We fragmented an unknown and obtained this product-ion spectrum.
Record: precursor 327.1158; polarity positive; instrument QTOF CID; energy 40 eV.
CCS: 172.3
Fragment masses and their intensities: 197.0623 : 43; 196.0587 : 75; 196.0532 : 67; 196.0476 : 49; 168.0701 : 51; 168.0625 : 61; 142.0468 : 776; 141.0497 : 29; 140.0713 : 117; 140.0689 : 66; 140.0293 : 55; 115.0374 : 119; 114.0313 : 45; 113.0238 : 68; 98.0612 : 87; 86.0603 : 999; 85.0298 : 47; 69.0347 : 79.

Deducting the [M+H]+ adduct from the precursor gives 327.1158 - 1.0073 = 326.1085 Da.
Q: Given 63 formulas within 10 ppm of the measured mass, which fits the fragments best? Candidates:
C10H14N8O5 -0.6 ppm, 100%
C15H16F2N2O4 +2.2 ppm, 100%
C15H19FN2O3S -4.7 ppm, 100%
Both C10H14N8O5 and C15H16F2N2O4 rationalize the MS/MS pattern to the same extent, and the correct formula is C15H16F2N2O4 (+2.2 ppm, RDBE 8).
What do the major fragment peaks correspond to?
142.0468 C7H6F2N+, loss of C8H11NO4
115.0374 C5H7O3+, loss of C10H10F2N2O
98.0612 C5H8NO+, loss of C10H9F2NO3
86.0603 C4H8NO+, loss of C11H9F2NO3
69.0347 C4H5O+, loss of C11H12F2N2O3
Cleaved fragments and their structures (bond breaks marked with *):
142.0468 *CN(*)c1cc(F)cc(F)c1
69.0347 *CCCC(*)=O
The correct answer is 4-{[1-(3,5-difluorophenyl)-5-oxopyrrolidin-3-yl]formamido}butanoic acid, C15H16F2N2O4, SMILES O=C(O)CCCNC(=O)C1CC(=O)N(c2cc(F)cc(F)c2)C1.
